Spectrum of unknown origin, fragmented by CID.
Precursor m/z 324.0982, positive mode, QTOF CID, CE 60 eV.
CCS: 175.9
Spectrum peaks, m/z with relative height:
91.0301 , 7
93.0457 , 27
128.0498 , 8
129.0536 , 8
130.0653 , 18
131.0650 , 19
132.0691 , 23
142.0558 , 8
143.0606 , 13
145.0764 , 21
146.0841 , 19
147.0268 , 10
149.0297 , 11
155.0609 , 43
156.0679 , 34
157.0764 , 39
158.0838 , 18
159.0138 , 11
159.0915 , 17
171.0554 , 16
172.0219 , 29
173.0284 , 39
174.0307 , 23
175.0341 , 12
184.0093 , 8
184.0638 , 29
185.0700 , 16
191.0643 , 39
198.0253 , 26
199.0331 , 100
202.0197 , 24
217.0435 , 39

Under [M+H]+, neutral M equals 324.0982 - 1.0073 = 323.0909 Da.
Taking C15H15F2N3OS from the 65 candidates at 10 ppm (+1.7 ppm error, RDBE 9).
Observed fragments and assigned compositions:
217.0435 C11H9N2OS+, loss of C4H7F2N
184.0093 C10H4N2S+, loss of C5H12F2NO
173.0284 C10H7NS+, loss of C5H9F2N2O
172.0219 C10H6NS+, loss of C5H10F2N2O
159.0138 C9H5NS+, loss of C6H11F2N2O
132.0691 C5H9FN2O+, loss of C10H7FNS
Taken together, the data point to 3-(3,3-difluorocyclobutyl)-1-[2-(5-methylthiophen-3-yl)pyridin-3-yl]urea (C15H15F2N3OS; Cc1cc(-c2ncccc2NC(=O)NC2CC(F)(F)C2)cs1).
